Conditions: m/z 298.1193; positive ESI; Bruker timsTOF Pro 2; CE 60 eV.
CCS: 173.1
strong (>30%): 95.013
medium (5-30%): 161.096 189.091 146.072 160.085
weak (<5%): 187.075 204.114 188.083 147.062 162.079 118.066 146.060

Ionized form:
[M+H]+
Neutral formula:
C16H15N3O3
Deduced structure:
COc1cccc(-c2cc(NC(=O)c3ccoc3)n(C)n2)c1
